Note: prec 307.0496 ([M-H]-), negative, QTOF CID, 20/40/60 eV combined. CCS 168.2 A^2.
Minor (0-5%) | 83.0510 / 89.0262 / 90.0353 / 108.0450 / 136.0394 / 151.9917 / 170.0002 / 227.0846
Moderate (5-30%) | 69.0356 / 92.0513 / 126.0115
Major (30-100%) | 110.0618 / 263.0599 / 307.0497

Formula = C14H13ClN2O4
Smiles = c1c(C(=O)O)ccc(Cl)c1NC(=O)Cc1c(C)noc1C
Name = 4-chloro-3-[2-(3,5-dimethyl-1,2-oxazol-4-yl)acetamido]benzoic acid
